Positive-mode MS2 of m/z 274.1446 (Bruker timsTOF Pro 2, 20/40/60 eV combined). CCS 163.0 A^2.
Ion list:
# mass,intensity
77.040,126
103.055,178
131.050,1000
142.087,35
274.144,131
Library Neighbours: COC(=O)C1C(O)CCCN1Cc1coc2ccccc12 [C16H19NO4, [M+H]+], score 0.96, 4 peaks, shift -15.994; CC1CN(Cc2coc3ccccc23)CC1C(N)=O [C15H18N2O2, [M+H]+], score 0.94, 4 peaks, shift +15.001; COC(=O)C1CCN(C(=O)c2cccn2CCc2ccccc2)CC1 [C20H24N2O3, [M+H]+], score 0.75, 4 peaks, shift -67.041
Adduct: [M+H]+
Formula: C16H19NO3
Groups: carboxylic acid, tertiary amine, benzene ring, pyrrolidine, furan
Name: rac-(3R,4R)-1-[(1-benzofuran-3-yl)methyl]-3,4-dimethylpyrrolidine-3-carboxylic acid
Smiles: CC1CN(Cc2coc3ccccc23)CC1(C)C(=O)O
